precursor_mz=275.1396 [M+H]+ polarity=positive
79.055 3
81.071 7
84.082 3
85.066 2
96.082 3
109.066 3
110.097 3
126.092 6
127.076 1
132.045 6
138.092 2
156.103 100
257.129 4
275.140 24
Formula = C15H18N2O3
Neutral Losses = H2O (water) to 257.129
Smiles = O=C(O)CCC1CCCN1Cc1nc2ccccc2o1
Instrument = Bruker timsTOF Pro 2
Collision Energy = stepped 20/40/60 eV
Ccs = 161.2
